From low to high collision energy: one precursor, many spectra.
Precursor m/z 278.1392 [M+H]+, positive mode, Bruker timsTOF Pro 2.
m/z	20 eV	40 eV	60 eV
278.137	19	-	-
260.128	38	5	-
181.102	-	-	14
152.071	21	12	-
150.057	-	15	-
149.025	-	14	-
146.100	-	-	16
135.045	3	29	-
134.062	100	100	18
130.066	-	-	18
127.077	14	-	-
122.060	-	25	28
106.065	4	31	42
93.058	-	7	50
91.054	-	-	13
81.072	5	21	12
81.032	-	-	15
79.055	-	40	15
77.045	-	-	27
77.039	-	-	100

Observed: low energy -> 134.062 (C8H8NO+) base peak; high energy -> 77.039 (C6H5+) base peak.
Fragments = 260.128 C15H18NO3+, 152.071 C8H10NO2+, 150.057 C8H8NO2+, 149.025 C8H5O3+, 135.045 C8H7O2+, 134.062 C8H8NO+, 130.066 C9H8N+, 127.077 C7H11O2+
Formula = C15H19NO4
Smiles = Cc1cc(NC(=O)C2CCOC(C)C2)ccc1C(=O)O
Name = 2-methyl-4-(2-methyloxane-4-amido)benzoic acid
